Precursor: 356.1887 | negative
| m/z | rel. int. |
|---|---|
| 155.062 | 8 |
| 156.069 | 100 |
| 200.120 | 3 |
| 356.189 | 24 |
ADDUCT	[M-H]-
FORMULA	C22H23N5
PRECURSOR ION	C22H22N5-
GROUPS	benzene ring, imidazole, pyrazole
SMILES	c1(NC(c2ccccc2)c2ncc[nH]2)cnn(-c2cc(C)ccc2C)c1C
INSTRUMENT	Bruker timsTOF Pro 2
COLLISION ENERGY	stepped 20/40/60 eV
CCS	196.4
